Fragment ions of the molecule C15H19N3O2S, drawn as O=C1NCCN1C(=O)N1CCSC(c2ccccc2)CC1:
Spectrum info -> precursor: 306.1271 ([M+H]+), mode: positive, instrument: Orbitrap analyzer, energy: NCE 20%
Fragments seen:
below 5%	306.1270
5-30%	202.0647 116.0164 99.0552 220.0795 156.0768
above 30% of base peak	117.0698
